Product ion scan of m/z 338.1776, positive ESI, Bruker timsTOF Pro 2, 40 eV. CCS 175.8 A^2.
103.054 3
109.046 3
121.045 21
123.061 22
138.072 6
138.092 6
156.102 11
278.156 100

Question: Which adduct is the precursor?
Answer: [M+H]+
Question: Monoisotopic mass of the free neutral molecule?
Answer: 337.1689
Question: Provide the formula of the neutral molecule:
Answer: C18H24FNO4
Question: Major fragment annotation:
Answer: 278.156 C16H21FNO2+; 156.102 C8H14NO2+; 138.072 C8H9FN+; 123.061 C8H8F+; 121.045 C8H6F+
Question: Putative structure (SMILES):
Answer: Fc1ccccc1C(C)(OC)C(=O)N1CCC(CCC(=O)O)CC1
